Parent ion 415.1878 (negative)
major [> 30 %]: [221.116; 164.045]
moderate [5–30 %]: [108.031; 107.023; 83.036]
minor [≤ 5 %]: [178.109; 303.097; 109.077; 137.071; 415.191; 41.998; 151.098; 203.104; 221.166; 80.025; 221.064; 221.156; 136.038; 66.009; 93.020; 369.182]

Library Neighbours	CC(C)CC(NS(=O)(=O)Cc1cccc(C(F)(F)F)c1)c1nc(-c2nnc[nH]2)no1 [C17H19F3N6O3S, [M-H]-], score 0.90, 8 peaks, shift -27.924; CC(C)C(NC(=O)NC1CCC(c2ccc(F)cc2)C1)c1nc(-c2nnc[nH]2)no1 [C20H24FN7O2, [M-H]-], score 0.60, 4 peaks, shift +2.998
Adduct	[M-H]-
Neutral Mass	416.1961
Formula	C23H24N6O2
Fragments	221.116 C9H13N6O-; 164.045 C5H4N6O-; 108.031 C3H2N5-
Rdbe	15
Smiles	C(C(C)C)C(NC(=O)Cc1ccc(-c2ccccc2)cc1)c1nc(-c2ncn[nH]2)no1
Instrument	Orbitrap ID-X
Collision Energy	stepped or merged NCE 15/20/60
